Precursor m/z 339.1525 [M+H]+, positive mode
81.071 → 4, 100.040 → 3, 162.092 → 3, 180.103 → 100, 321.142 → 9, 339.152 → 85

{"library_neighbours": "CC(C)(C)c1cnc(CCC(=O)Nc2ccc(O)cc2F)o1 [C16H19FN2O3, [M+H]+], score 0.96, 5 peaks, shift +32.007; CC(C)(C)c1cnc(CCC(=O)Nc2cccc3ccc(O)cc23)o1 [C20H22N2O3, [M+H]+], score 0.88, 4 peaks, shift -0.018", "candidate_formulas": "C17H20F2N2O3 (+3.0 ppm), C14H27ClN2O3S (+6.3 ppm), C22H20F2O (-8.9 ppm); 51 CHNOPSFCl formulas within 10 ppm", "formula": "C17H20F2N2O3", "fragments": "321.142 C17H19F2N2O2+", "neutral_losses": "H2O (water) to 321.142", "rdbe": "8", "smiles": "CC(C)(C)c1cnc(CCC(=O)Nc2ccc(OC(F)F)cc2)o1", "instrument": "Bruker timsTOF Pro 2", "collision_energy": "20 eV", "ccs": "189.5"}
